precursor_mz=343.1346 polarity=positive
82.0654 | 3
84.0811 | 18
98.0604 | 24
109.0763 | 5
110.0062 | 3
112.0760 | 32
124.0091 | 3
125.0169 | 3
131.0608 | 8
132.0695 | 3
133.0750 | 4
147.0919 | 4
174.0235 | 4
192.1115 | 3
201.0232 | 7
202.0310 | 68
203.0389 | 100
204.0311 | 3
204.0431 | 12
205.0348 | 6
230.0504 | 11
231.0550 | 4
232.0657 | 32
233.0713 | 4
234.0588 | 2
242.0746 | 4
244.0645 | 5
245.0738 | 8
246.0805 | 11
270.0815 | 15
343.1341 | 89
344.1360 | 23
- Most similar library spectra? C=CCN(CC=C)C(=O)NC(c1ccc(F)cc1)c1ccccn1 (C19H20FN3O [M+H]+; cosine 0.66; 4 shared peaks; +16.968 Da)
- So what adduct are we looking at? [M+H]+
- Formula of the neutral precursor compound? C16H18N6OS
- Which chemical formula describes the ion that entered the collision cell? C16H19N6OS+
- Which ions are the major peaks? 232.0657 C10H10N5S+, 203.0389 C9H7N4S+, 112.0760 C6H10NO+, 98.0604 C5H8NO+, 84.0811 C5H10N+
- Substructure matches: lactam; thiophene
- Proposed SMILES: n12nc(N(C)C3CCC(=O)N(C)C3)ccc1nnc2-c1ccsc1
- MS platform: Bruker timsTOF Pro 2
- CE: 40 eV
- CCS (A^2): 174.9
